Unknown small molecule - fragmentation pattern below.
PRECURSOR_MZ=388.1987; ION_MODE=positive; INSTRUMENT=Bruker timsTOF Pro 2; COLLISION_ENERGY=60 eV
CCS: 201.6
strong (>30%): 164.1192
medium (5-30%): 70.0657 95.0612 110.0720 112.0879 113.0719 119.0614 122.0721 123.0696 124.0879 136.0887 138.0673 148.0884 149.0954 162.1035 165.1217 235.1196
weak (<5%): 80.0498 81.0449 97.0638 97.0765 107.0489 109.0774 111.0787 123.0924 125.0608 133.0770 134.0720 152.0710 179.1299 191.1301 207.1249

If [M+H]+ is correct, the neutral compound is 388.1987 - 1.0073 = 387.1914 Da.
Within 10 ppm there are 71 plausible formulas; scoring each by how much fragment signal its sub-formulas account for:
C16H26FN5O5 -1.0 ppm, 99%
C19H25N5O4 +2.0 ppm, 99%
C14H26ClN9O2 +4.2 ppm, 99%
C17H22FN9O -4.4 ppm, 99%
C13H26N9O3P +4.7 ppm, 99%
Equal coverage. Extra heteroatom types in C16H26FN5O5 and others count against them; C19H25N5O4 stands (+2.0 ppm, RDBE 10).
Subformula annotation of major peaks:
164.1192 C9H14N3+, loss of C10H12N2O4
124.0879 C6H10N3+, loss of C13H16N2O4
122.0721 C6H8N3+, loss of C13H18N2O4
113.0719 C5H9N2O+, loss of C14H17N3O3
112.0879 C5H10N3+, loss of C14H16N2O4
Assign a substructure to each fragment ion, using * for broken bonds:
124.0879 *CN(*)c1cc(C)nn1C
122.0721 *CN(*)c1cc(C)nn1C
113.0719 *NC1CCCN(*)C1=O
112.0879 *N(*)c1cc(C)nn1C
In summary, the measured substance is COc1ccc(NC(=O)NC2CCCN(c3cc(C)nn3C)C2=O)cc1OC, of composition C19H25N5O4.
